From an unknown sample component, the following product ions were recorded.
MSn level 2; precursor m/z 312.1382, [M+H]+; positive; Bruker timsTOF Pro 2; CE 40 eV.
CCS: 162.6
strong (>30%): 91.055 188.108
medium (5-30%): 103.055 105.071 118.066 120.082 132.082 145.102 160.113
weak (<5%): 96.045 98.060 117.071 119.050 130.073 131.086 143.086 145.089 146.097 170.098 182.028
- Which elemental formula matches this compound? C14H21N3O3S
- Propose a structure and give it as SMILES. CN(C)S(=O)(=O)NCc1ccc(CN2CCCC2=O)cc1
